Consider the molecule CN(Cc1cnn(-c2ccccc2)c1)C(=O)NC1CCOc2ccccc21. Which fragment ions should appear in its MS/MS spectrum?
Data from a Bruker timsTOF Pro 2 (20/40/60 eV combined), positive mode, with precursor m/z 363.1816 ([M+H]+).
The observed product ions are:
133.0654 100 C9H9O+
105.0702 63 C8H9+
145.0766 42 C9H9N2+
157.0767 42 C10H9N2+
363.1820 33 C21H23N4O2+
77.0388 11 C6H5+
103.0545 10 C8H7+
130.0658 8 C9H8N+
79.0543 8 C6H7+
128.0499 8 C9H6N+
231.1244 8 C12H15N4O+
188.1188 6 C11H14N3+
117.0579 4 C8H7N+
104.0517 4 C7H6N+
118.0638 4 C8H8N+
87.0554 3 C3H7N2O+
91.0543 2 C7H7+
115.0547 2 C9H7+
